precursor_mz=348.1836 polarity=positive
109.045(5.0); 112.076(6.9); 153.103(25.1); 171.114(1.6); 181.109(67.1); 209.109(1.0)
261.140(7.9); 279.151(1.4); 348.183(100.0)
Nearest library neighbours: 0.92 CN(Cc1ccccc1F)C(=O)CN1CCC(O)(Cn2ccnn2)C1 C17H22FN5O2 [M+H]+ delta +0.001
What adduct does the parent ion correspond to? [M+H]+
Chemical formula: C17H22FN5O2
Which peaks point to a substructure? 109.045 = fluorobenzyl
What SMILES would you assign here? CN(Cc1ccc(F)cc1)C(=O)CN1CCC(O)(Cn2ccnn2)C1
Which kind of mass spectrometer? Bruker timsTOF Pro 2
Which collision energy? 20 eV
Collision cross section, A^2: 182.4
